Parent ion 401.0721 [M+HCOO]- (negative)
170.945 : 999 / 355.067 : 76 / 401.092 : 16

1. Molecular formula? C15H21BrN2O3
2. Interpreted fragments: 355.067 C15H20BrN2O3-; 170.945 C6H4BrO-
3. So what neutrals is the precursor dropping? CH2O2 (formic acid from the adduct) to 355.067
4. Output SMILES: NC1CCCC1C(=O)NCC(O)COc1ccccc1Br
5. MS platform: Bruker timsTOF Pro 2
6. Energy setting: 20 eV
7. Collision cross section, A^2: 186.9
